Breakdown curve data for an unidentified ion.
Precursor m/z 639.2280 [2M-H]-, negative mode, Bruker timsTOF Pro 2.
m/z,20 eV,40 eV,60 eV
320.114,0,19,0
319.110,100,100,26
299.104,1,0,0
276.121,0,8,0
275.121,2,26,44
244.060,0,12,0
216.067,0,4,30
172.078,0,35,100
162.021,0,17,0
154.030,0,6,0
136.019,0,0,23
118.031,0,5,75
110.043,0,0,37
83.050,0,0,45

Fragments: 319.110 C16H16FN2O4-
Formula: C16H17FN2O4
Smiles: CCc1noc(CC)c1CC(=O)Nc1cc(C(=O)O)ccc1F
